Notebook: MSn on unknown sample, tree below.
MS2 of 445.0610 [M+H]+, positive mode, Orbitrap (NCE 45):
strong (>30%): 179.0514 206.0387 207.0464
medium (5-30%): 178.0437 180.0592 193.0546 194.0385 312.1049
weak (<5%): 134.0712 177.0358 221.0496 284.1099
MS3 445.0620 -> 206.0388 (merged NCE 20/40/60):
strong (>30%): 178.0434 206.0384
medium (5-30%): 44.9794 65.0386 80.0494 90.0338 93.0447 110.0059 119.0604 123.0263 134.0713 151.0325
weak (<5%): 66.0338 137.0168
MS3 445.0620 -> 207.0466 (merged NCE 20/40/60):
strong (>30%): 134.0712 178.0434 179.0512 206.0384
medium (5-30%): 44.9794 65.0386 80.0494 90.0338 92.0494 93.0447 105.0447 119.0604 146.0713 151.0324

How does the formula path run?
C17H16F3N4O3S2+ -(C8H8F3NO2S)-> C9H8N3OS+
FORMULA	C17H15F3N4O3S2
SMILES	Cc1nnc2sc(C(=O)NCc3ccc(S(=O)(=O)C(F)(F)F)cc3)c(N)c2c1C
